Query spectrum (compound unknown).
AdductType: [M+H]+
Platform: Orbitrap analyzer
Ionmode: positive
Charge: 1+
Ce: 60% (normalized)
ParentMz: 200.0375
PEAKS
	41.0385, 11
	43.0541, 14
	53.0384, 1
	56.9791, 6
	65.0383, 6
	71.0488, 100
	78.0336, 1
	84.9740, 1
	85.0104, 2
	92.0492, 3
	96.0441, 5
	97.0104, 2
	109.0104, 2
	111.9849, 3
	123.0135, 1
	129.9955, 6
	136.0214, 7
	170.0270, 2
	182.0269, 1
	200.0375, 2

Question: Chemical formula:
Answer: C8H9NO3S
Question: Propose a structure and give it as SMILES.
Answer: O=C(O)c1csc(C2CCCO2)n1
